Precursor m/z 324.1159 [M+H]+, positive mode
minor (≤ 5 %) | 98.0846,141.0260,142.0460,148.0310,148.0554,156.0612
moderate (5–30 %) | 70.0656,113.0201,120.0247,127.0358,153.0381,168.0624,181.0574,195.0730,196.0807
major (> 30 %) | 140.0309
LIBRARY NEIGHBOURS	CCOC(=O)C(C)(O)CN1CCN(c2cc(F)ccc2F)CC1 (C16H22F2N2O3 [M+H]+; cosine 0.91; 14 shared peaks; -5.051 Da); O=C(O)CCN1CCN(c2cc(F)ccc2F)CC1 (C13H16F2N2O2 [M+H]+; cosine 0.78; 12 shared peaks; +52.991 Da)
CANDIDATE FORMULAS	C15H15F2N3O3 (+1.5 ppm), C8H12F3N9O2 (+6.2 ppm), C10H18FN5O4S (+7.0 ppm), C8H20F3N5OS2 (+7.7 ppm); 56 CHNOPSFCl formulas within 10 ppm
FORMULA	C15H15F2N3O3
FRAGMENTS	196.0807 C10H10F2N2+, 181.0574 C9H7F2N2+, 168.0624 C9H8F2N+, 140.0309 C7H4F2N+, 113.0201 C6H3F2+
RDBE	9
SMILES	O=C(O)c1coc(CN2CCN(c3cc(F)ccc3F)CC2)n1
NAME	2-{[4-(2,5-difluorophenyl)piperazin-1-yl]methyl}-1,3-oxazole-4-carboxylic acid
INSTRUMENT	Bruker timsTOF Pro 2
COLLISION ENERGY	60 eV
CCS	165.3
